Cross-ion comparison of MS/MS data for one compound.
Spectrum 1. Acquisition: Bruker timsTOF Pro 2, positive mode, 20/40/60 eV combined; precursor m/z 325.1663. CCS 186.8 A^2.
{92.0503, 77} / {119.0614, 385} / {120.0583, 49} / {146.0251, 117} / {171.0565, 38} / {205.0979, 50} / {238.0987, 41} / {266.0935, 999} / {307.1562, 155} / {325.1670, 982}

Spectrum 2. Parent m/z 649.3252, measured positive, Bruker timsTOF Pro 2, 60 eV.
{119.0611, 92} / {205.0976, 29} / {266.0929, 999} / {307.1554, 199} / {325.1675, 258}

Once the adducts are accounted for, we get 324.1590 from 325.1663 as [M+H]+, 324.1590 from 649.3252 as [2M+H]+.
{"formula": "C18H20N4O2", "fragments": "from the [2M+H]+ precursor, 325.1675 C18H21N4O2+; 307.1554 C18H19N4O+; 266.0929 C15H12N3O2+; 119.0611 C7H7N2+", "name": "2-cyclopropyl-N-{3-[ethyl(methyl)carbamoyl]phenyl}pyrimidine-4-carboxamide", "smiles": "C(=O)(c1cccc(NC(=O)c2ccnc(C3CC3)n2)c1)N(C)CC"}
